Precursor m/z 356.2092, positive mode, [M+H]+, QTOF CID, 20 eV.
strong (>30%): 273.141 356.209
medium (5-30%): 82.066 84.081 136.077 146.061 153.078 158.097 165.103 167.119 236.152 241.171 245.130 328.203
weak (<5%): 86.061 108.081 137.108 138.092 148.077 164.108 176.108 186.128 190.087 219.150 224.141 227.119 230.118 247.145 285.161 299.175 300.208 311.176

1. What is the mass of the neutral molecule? 355.2008
2. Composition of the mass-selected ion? C19H26N5O2+
3. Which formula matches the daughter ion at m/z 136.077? C8H10NO+
4. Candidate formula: C19H25N5O2
5. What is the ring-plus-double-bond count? 10
6. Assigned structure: C(=O)(c1nnn(C2CCNCC2)c1C)N1CCOC(c2ccccc2)C1
